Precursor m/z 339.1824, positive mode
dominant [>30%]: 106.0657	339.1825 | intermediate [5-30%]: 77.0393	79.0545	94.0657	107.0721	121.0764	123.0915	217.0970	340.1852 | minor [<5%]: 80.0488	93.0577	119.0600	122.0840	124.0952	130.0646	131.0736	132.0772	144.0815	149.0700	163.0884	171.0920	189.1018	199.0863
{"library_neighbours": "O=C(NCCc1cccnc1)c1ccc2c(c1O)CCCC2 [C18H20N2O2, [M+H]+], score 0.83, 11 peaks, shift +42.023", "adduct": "[M+H]+", "neutral_mass": "338.1743", "formula": "C19H22N4O2", "fragments": "123.0915 C7H11N2+; 121.0764 C7H9N2+; 106.0657 C7H8N+; 94.0657 C6H8N+; 77.0393 C6H5+", "smiles": "c1cncc(C)c1CNC(=O)C1CC1C(=O)NCc1ccncc1C", "name": "(1R,2R)-N1,N2-bis[(3-methylpyridin-4-yl)methyl]cyclopropane-1,2-dicarboxamide", "instrument": "Bruker timsTOF Pro 2", "collision_energy": "stepped 20/40/60 eV", "ccs": "176.5"}
